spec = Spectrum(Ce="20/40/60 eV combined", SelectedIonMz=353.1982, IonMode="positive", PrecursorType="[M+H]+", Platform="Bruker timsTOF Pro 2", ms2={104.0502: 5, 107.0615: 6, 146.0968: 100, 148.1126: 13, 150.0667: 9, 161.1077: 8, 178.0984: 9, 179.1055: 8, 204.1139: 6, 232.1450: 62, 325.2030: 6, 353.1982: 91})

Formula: C20H24N4O2
Smiles: CCn1cnc2c(c1=O)CCN(C1CCCN(c3ccccc3)C1=O)C2
